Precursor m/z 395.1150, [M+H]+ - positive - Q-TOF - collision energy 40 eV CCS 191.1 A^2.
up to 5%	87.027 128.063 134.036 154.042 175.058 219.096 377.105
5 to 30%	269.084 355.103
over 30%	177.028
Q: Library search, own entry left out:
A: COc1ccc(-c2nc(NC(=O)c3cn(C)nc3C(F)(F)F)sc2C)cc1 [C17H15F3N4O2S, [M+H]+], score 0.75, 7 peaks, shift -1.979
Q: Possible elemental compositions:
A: C18H17F3N4OS (+0.5 ppm), C11H25F2N4O3PS2 (+0.9 ppm), C17H24F2O4S2 (-1.7 ppm), C10H22ClF2N6O4P (-4.9 ppm), C17H18F4O6 (+9.6 ppm); 180 CHNOPSFCl formulas within 10 ppm
Q: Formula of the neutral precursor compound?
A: C18H17F3N4OS
Q: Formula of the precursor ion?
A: C18H18F3N4OS+
Q: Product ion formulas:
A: 355.103 C18H16FN4OS+, 219.096 C12H15N2S+, 177.028 C6H4F3N2O+
Q: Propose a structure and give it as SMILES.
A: CC(C)c1sc(NC(=O)c2cn(C)nc2C(F)(F)F)nc1-c1ccccc1
Q: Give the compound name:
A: 1-methyl-N-[4-phenyl-5-(propan-2-yl)-1,3-thiazol-2-yl]-3-(trifluoromethyl)-1H-pyrazole-4-carboxamide
